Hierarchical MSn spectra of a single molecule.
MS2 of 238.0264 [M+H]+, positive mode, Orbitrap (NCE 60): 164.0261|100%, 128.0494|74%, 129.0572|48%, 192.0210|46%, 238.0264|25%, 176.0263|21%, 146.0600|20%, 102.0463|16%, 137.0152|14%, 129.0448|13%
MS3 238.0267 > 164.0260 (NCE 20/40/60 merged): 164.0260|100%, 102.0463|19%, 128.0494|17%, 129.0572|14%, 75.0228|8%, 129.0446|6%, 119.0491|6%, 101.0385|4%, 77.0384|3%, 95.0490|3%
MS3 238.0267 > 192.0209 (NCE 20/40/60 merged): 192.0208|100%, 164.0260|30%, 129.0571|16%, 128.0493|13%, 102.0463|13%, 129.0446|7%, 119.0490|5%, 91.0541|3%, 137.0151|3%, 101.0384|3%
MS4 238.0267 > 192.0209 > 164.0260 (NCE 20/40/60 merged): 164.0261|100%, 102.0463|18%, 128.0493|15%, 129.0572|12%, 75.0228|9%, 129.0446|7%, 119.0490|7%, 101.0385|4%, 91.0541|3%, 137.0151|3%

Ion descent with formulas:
C11H9ClNO3+ -(C2H2O3)-> C9H7ClN+
C11H9ClNO3+ -(CH2O2)-> C10H7ClNO+ -(CO)-> C9H7ClN+
Formula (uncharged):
C11H8ClNO3
Putative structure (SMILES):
Cn1cc(C(=O)O)c(=O)c2cc(Cl)ccc21
Compound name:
6-chloro-1-methyl-4-oxo-1,4-dihydroquinoline-3-carboxylic acid
